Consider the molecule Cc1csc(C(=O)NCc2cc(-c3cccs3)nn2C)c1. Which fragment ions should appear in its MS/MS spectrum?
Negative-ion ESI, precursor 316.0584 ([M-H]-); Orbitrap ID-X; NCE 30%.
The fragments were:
• 97.0117/100 (C5H5S-)
• 107.9915/9 (C5H2NS-)
• 163.0336/42 (C8H7N2S-)
• 316.0584/7 (C15H14N3OS2-)
